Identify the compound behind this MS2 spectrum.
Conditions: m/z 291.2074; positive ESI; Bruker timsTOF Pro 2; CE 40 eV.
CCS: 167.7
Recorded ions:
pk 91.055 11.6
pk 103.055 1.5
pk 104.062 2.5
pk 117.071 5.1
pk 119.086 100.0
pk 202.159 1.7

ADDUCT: [M+H]+
NEUTRAL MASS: 290.1994
PRECURSOR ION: C17H27N2O2+
FRAGMENTS: 119.086 C9H11+; 117.071 C9H9+; 91.055 C7H7+
DIAGNOSTIC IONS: 91.055 = benzyl/tropylium
FORMULA: C17H26N2O2
RDBE: 6
GROUPS: carboxylic acid; tertiary amine; benzene ring; piperidine
SMILES: CCc1ccc(CN2CCC(N(C)CC(=O)O)CC2)cc1
